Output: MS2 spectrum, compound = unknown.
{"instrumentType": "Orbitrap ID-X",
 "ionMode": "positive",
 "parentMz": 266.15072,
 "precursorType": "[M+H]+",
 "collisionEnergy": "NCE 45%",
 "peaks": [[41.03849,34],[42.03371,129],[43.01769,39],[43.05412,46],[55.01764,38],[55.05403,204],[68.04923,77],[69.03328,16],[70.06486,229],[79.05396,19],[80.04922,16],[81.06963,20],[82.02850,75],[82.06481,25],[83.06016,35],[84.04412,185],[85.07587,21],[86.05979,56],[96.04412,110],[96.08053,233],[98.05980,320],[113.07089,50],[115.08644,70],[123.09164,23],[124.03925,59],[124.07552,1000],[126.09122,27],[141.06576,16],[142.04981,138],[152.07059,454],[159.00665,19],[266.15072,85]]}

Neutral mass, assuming [M+H]+: 266.15072 - 1.0073 = 265.1434 Da.
Considering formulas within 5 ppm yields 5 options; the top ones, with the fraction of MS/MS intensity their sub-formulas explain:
C10H20FN3O4 -1.3 ppm, 49%
C13H19N3O3 +3.0 ppm, 100%
C11H24NO4P -3.2 ppm, 44%
Looks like C13H19N3O3 is the answer: fragments fit, +3.0 ppm, RDBE 6.
Sub-formulas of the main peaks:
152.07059 C8H10NO2+, loss of C5H10N2O
124.07552 C7H10NO+, loss of C6H10N2O2
98.05980 C5H8NO+, loss of C8H12N2O2
96.08053 C6H10N+, loss of C7H10N2O3
96.04412 C5H6NO+, loss of C8H14N2O2
84.04412 C4H6NO+, loss of C9H14N2O2
70.06486 C4H8N+, loss of C9H12N2O3; pyrrolinium (proline/pyrrolidine immonium)
55.05403 C4H7+, loss of C9H13N3O3
42.03371 C2H4N+, loss of C11H16N2O3
The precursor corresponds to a C13H19N3O3 species with structure C1CC(C(N)=O)CN1C(=O)c1oc(C(C)C)nc1C.
